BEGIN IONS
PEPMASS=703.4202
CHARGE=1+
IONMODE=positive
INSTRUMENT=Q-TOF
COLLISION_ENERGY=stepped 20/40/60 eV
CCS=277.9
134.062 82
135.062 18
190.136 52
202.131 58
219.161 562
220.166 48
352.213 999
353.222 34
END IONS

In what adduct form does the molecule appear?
[2M+H]+
Anyone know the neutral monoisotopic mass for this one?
351.2059
Top-ranked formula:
C20H25N5O
Fragment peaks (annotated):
352.213 C20H26N5O+; 219.161 C12H19N4+; 190.136 C11H16N3+; 134.062 C8H8NO+
SMILES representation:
Cc1cnccc1CC(=O)N1CC(c2nc(C3CC3)n[nH]2)C(C2CC2)C1
